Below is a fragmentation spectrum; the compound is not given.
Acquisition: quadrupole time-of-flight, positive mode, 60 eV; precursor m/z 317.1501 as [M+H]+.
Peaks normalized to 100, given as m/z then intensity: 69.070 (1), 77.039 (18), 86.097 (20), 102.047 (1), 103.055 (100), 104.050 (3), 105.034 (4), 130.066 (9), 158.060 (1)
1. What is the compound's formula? C17H20N2O4
2. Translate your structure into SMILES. CCCC(C)(NC(=O)Cc1coc(-c2ccccc2)n1)C(=O)O
